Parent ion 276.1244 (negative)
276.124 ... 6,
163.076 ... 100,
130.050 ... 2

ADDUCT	[M-H]-
FORMULA	C15H19NO4
SMILES	CC(Cc1ccccc1)C(=O)N1CCOCC1C(=O)O
NAME	4-(2-methyl-3-phenylpropanoyl)morpholine-3-carboxylic acid
INSTRUMENT	Bruker timsTOF Pro 2
COLLISION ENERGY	20 eV
CCS	233.3
